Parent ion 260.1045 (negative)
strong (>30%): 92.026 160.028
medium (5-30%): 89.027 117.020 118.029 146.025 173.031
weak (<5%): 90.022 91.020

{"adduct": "[M-H]-", "formula": "C13H15N3O3", "fragments": "146.025 C8H4NO2-, 118.029 C7H4NO-, 117.020 C7H3NO-, 92.026 C4H2N3-, 89.027 C6H3N-", "smiles": "CCOc1cccc(C(=O)Nc2nonc2CC)c1", "instrument": "Bruker timsTOF Pro 2", "collision_energy": "60 eV", "ccs": "174.3"}
